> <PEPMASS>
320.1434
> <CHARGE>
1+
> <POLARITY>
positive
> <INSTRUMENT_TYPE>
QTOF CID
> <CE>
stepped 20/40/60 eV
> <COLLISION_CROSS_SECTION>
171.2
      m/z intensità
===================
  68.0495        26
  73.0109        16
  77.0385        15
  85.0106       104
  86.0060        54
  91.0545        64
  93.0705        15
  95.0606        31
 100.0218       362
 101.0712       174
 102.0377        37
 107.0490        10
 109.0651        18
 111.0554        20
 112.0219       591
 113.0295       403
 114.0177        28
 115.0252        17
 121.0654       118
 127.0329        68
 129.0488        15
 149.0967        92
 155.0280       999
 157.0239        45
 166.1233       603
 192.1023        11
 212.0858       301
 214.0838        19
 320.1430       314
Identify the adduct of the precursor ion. [M+H]+. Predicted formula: C16H21N3O2S. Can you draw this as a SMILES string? Cc1cccc(OCC(C)NC(=O)NCc2scnc2C)c1. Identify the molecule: 3-[(4-methyl-1,3-thiazol-5-yl)methyl]-1-[1-(3-methylphenoxy)propan-2-yl]urea.
